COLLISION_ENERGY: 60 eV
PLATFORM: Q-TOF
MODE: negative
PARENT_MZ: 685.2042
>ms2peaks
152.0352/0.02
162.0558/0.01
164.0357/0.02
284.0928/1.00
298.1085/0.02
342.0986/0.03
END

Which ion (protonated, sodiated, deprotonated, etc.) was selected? [2M-H]-
What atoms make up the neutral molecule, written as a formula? C18H17NO6
How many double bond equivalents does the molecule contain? 11
Report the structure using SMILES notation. O=C(O)COc1ccc(CCNC(=O)c2cccc3c2OCO3)cc1
